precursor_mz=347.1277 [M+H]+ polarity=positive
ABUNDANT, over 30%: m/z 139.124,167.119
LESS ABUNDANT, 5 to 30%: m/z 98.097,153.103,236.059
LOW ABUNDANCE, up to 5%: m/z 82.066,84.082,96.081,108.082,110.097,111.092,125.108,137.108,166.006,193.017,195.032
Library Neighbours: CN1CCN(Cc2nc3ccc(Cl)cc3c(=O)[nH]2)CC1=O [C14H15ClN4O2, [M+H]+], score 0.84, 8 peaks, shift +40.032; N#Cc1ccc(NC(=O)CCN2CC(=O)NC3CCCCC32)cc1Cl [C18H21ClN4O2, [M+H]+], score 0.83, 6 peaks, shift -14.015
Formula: C17H19ClN4O2
Diagnostic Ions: 84.082 = tetrahydropyridinium (piperidine type)
Groups: lactam, tertiary amine, benzene ring, piperidine, piperazine, pyrimidine, aryl chloride
Smiles: O=C1CN(Cc2nc3ccc(Cl)cc3c(=O)[nH]2)CC2CCCCN12
Instrument: Bruker timsTOF Pro 2
Collision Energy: 40 eV
Ccs: 184.2
